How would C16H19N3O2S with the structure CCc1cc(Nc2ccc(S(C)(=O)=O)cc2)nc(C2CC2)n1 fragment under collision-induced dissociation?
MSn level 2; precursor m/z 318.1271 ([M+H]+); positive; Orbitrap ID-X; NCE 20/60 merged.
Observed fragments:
1) 318.127|1000 [C16H20N3O2S+]
2) 271.132|146
3) 239.142|742 [C15H17N3+]
4) 238.134|159 [C15H16N3+]
5) 224.119|49 [C14H14N3+]
6) 202.068|186
7) 198.102|21 [C12H12N3+]
8) 172.099|53
9) 161.042|67
10) 128.062|45
11) 117.057|21 [C8H7N+]
12) 91.054|20
13) 68.049|37
